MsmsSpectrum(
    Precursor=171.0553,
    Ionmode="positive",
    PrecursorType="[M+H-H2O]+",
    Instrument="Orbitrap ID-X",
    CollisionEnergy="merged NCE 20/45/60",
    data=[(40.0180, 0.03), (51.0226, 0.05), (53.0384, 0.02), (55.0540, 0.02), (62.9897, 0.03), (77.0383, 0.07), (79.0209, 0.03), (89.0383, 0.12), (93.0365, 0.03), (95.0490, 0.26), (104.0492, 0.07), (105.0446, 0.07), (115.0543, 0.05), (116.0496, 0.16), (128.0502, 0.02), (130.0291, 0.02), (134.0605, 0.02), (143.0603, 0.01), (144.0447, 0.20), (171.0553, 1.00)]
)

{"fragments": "77.0383 C6H5+", "diagnostic_ions": "77.0383 = phenyl", "formula": "C10H8N2O2", "rdbe": "8", "groups": "carboxylic acid, benzene ring, pyrazole", "smiles": "O=C(O)c1cn[nH]c1-c1ccccc1"}
